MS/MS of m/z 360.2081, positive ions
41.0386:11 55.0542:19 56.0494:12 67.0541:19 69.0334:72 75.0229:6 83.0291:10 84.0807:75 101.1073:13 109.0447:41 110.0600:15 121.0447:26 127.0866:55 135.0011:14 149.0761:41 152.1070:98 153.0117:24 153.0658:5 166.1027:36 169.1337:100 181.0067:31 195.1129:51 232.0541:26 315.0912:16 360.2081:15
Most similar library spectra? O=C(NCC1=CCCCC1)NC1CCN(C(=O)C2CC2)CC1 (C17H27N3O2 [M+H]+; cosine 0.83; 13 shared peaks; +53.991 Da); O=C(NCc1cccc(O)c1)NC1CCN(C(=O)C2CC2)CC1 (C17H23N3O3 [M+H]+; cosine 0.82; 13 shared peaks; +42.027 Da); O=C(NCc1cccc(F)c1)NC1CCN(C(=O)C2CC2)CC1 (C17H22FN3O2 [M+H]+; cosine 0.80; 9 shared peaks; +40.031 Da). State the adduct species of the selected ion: [M+H]+. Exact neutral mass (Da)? 359.2009. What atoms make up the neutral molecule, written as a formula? C20H26FN3O2. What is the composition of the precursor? C20H27FN3O2+. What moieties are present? amide, urea, benzene ring, piperidine, aryl fluoride. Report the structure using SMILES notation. O=C(NCC1(c2ccc(F)cc2)CC1)NC1CCN(C(=O)C2CC2)CC1. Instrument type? Orbitrap ID-X, MSn scans merged into one pseudo-MS2. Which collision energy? NCE 15/20/30/40/60 merged.
